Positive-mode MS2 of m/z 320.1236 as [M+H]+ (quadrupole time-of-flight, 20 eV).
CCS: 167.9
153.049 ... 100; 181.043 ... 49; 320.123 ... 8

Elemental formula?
C16H18FN3OS
Proposed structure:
CN(Cc1cccc(F)c1)C(=O)C1CCCN1c1nccs1
